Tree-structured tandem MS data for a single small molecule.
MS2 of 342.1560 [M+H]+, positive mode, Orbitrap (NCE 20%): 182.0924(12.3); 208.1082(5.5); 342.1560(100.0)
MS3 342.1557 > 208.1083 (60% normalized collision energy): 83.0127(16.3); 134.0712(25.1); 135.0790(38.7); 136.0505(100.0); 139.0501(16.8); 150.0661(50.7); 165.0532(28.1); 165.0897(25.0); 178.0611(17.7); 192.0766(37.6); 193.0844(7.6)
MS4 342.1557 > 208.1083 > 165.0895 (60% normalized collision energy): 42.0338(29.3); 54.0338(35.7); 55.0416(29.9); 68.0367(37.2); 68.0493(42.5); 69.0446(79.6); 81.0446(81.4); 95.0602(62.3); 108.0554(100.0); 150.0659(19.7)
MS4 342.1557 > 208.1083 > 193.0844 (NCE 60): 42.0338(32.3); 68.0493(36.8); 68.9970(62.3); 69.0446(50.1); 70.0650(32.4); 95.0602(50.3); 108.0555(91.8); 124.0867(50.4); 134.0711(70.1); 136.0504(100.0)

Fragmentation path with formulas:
C17H20N5O3+ -(C7H6N2O)-> C10H14N3O2+ -(C2H3O)-> C8H11N3O+
C17H20N5O3+ -(C7H6N2O)-> C10H14N3O2+ -(CH3)-> C9H11N3O2+
Write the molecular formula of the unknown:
C17H19N5O3
Canonical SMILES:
COc1cc(OC)nc(N2CCN(c3nc4ccccc4o3)CC2)n1
Which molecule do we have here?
2-[4-(4,6-dimethoxypyrimidin-2-yl)piperazin-1-yl]-1,3-benzoxazole
